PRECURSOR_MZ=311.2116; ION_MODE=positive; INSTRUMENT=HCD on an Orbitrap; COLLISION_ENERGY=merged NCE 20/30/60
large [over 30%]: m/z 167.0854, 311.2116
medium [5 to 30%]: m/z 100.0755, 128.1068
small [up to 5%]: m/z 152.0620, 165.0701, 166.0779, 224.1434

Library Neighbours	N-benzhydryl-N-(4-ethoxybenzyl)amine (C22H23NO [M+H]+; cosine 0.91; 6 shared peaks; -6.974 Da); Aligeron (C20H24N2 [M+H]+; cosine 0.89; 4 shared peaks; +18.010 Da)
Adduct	[M+H]+
Neutral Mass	310.2045
Formula	C20H26N2O
Fragments	224.1434 C16H18N+, 167.0854 C13H11+, 165.0701 C13H9+, 152.0620 C12H8+, 128.1068 C7H14NO+, 100.0755 C5H10NO+
Groups	secondary amine, tertiary amine, benzene ring, morpholine
Smiles	c1ccc(-c2ccc(CNCCCN3CCOCC3)cc2)cc1
